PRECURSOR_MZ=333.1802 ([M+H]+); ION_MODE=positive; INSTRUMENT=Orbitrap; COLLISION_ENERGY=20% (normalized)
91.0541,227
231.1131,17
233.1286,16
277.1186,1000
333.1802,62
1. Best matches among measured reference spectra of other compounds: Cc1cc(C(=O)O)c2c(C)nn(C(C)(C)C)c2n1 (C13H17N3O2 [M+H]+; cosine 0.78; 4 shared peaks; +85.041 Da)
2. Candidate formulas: C18H24N2O4 (-2.1 ppm), C11H21FN8O3 (+2.6 ppm), C11H24N8O2S (-4.1 ppm); 18 CHNOPSFCl formulas within 5 ppm
3. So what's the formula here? C18H24N2O4
4. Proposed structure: CC(C)(C)OC(=O)N1CC2CC1C(C(=O)O)N2Cc1ccccc1
